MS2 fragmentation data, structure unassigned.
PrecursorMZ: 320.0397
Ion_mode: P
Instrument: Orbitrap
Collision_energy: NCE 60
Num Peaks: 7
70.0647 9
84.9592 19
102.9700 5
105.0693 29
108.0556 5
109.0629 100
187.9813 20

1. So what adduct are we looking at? [M+H]+
2. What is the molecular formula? C14H14BrN3O
3. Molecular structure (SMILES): N1(C(=O)Cc2ccccc2C)CCn2ncc(Br)c21
